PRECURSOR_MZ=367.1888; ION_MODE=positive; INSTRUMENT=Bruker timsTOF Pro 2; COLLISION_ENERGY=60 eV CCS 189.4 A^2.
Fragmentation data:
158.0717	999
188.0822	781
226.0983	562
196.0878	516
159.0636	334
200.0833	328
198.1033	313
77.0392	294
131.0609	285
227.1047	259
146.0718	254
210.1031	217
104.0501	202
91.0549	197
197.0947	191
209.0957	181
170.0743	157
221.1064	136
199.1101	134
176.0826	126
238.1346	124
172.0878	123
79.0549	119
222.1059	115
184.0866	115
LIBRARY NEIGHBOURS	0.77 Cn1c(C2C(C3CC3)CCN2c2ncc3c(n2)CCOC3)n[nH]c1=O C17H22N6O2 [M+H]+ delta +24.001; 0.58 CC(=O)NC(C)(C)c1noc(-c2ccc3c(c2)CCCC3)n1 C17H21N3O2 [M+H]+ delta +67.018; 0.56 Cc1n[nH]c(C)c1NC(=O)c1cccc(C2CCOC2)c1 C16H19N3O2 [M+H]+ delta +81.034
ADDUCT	[M+H]+
FORMULA	C19H22N6O2
FRAGMENTS	226.0983 C13H12N3O+, 200.0833 C11H10N3O+, 196.0878 C12H10N3+, 188.0822 C10H10N3O+, 158.0717 C9H8N3+
GROUPS	nitrile; pyridine; pyrrolidine
SMILES	Cn1c(C2C(C3CC3)CCN2c2nc3c(cc2C#N)CCOC3)n[nH]c1=O
